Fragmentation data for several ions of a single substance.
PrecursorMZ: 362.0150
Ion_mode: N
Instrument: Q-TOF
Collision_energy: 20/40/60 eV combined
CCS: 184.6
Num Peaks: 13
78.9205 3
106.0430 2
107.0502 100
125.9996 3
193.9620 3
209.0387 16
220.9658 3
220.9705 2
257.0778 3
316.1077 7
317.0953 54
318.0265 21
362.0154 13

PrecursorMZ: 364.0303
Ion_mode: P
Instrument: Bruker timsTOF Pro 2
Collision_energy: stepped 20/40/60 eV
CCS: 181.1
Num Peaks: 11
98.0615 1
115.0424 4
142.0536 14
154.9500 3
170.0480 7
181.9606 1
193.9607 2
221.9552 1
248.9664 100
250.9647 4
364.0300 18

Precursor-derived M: 363.0223 from 362.0150 as [M-H]-; 363.0230 from 364.0303 as [M+H]+.
{"formula": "C15H14BrN3O3", "fragments": "from the [M-H]- precursor, 318.0265 C14H13BrN3O-", "smiles": "O=C(O)C1CCN(C(=O)c2cnn(-c3cccc(Br)c3)c2)C1"}
